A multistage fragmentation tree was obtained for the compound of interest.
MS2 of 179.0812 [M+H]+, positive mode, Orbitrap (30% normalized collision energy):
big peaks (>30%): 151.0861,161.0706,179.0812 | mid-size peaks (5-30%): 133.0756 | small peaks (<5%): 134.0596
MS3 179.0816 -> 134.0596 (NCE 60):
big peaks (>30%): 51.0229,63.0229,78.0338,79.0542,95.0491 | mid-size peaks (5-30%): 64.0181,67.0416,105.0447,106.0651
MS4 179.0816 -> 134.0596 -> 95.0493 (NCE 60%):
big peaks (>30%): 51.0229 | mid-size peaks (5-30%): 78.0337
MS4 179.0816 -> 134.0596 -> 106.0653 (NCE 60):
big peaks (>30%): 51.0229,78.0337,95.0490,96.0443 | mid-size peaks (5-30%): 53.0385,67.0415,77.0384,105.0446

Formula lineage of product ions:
C9H11N2O2+ -(CH3NO)-> C8H8NO+ -(C2HN)-> C6H7O+
C9H11N2O2+ -(CH3NO)-> C8H8NO+ -(CO)-> C7H8N+
FORMULA: C9H10N2O2
NAME: 5,6,7,8-tetrahydro-1,5-naphthyridine-2-carboxylic acid
SMILES: O=C(O)c1ccc2c(n1)CCCN2
